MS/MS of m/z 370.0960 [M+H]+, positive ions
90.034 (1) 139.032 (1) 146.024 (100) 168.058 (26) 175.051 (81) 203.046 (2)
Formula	C19H16ClN3O3
Fragments	175.051 C9H7N2O2+, 168.058 C9H11ClN+, 146.024 C8H4NO2+
Smiles	O=C(Cn1c(=O)[nH]c2ccccc2c1=O)N1CCc2c(Cl)cccc2C1
Instrument	Bruker timsTOF Pro 2
Collision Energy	40 eV
Ccs	183.7
